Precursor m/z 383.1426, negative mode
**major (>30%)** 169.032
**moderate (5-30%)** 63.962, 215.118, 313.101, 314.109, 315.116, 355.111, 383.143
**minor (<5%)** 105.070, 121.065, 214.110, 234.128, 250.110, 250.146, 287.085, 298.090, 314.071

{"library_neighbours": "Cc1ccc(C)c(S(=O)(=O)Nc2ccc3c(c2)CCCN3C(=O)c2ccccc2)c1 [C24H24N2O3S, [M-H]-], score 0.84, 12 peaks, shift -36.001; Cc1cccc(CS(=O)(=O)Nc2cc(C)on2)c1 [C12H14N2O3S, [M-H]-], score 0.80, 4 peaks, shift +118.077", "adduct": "[M-H]-", "candidate_formulas": "C21H24N2O3S (-2.3 ppm), C14H30ClN4O2PS (-4.4 ppm), C16H27F3N2OS2 (-4.7 ppm); 58 CHNOPSFCl formulas within 5 ppm", "formula": "C21H24N2O3S", "smiles": "Cc1ccc(S(=O)(=O)Nc2ccc3c(c2)CCCN3C(=O)C2CC2)cc1C", "instrument": "Orbitrap ID-X", "collision_energy": "60% (normalized)"}
